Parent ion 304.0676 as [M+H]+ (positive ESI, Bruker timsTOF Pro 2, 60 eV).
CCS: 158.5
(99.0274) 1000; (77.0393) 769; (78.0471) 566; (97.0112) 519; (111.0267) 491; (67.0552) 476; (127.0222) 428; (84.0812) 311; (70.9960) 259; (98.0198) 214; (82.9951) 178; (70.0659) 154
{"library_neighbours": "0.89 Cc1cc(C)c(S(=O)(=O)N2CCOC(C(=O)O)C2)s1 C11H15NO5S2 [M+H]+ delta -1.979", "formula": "C12H17NO4S2", "precursor_ion": "C12H18NO4S2+", "groups": "carboxylic acid, sulfonamide, thiophene", "smiles": "O=C(O)CCN(C1CC1)S(=O)(=O)c1sc(C)cc1C"}
